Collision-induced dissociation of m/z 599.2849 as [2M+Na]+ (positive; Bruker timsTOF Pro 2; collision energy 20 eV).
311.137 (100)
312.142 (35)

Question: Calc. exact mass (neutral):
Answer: 288.1474
Question: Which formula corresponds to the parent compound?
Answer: C16H20N2O3
Question: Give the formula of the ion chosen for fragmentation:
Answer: C32H40N4NaO6+
